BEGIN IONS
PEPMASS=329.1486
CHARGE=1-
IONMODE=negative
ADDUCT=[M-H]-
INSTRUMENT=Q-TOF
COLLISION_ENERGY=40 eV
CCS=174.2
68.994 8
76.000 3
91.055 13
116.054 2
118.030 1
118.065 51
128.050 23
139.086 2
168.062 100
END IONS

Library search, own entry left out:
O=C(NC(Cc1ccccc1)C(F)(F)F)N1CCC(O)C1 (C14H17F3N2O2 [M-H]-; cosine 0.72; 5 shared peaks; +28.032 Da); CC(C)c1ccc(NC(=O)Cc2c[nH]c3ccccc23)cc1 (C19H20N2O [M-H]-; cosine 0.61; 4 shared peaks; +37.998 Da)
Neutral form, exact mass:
330.1555
Best-fit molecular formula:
C16H21F3N2O2
Ion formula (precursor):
C16H20F3N2O2-
Annotate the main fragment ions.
168.062 C9H8F2N-, 128.050 C9H6N-, 118.065 C8H8N-, 91.055 C7H7-, 76.000 C2F2N-
Q: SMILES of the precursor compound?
CC1(C)C(O)CC1NC(=O)NC(Cc1ccccc1)C(F)(F)F
